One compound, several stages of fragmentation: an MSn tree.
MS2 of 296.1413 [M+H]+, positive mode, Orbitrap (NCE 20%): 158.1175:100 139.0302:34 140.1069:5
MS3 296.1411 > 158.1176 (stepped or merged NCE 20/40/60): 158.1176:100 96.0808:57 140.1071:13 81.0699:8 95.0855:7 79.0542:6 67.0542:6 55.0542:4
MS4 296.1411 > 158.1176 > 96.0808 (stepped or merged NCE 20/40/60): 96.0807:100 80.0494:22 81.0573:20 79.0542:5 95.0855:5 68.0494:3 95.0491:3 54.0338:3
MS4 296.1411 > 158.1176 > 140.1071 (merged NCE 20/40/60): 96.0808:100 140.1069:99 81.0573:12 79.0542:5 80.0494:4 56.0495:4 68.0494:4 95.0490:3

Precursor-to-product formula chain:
C14H19FN3O3+ -(C6H3FN2O)-> C8H16NO2+ -(C2H6O2)-> C6H10N+
C14H19FN3O3+ -(C6H3FN2O)-> C8H16NO2+ -(H2O)-> C8H14NO+
MolecularFormula:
C14H18FN3O3
Q: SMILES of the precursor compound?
O=C(O)CCC1CCCN(C(=O)Nc2cncc(F)c2)C1
